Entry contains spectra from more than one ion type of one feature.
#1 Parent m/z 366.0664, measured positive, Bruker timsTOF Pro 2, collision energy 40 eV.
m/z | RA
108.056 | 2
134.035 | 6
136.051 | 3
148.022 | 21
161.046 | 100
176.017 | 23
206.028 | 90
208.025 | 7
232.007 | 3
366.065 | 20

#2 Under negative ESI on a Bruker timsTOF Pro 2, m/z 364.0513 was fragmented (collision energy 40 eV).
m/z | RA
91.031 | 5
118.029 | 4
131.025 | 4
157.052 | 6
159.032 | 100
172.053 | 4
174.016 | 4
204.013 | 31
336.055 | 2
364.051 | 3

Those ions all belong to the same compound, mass 365.0591 from 366.0664 as [M+H]+, 365.0586 from 364.0513 as [M-H]-.
{"formula": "C17H11N5O3S", "fragments": "from the [M+H]+ precursor, 232.007 C11H6NO3S+; 206.028 C10H8NO2S+; 176.017 C9H6NOS+; 161.046 C7H5N4O+; 148.022 C8H6NS+", "smiles": "O=C(Nc1ccc2nncn2c1)c1csc(-c2ccc3c(c2)OCO3)n1"}
